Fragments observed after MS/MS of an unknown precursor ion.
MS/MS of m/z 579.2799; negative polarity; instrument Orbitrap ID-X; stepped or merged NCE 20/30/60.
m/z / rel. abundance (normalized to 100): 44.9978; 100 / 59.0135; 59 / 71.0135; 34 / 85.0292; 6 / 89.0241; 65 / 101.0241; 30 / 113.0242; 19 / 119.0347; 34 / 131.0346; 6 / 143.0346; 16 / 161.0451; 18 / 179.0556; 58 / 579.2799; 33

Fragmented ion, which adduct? [M+HCOO]-
Write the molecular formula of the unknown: C29H42O9
Class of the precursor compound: Lipids and lipid-like molecules > Steroids and steroid derivatives > Steroidal glycosides
Best-matching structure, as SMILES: CC12CCC(OC3OC(CO)C(O)C(O)C3O)CC1=CCC1C2CCC2(C)C(C3=CC(=O)OC3)CCC12O
